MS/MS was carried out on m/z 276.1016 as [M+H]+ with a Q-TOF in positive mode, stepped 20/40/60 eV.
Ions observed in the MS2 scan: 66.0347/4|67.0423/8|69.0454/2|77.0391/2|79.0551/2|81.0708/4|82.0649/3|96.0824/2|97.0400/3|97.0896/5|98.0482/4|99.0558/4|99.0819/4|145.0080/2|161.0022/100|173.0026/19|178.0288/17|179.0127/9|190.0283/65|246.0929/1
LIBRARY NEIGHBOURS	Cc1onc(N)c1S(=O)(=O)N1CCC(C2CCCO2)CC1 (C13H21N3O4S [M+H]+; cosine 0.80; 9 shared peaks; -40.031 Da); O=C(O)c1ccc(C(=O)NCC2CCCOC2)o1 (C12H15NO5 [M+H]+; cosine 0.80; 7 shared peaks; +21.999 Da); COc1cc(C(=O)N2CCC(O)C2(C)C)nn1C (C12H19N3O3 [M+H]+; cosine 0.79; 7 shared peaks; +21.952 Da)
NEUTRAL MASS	275.0940
FORMULA	C10H17N3O4S
SMILES	CCC1(CNS(=O)(=O)c2c(N)noc2C)COC1
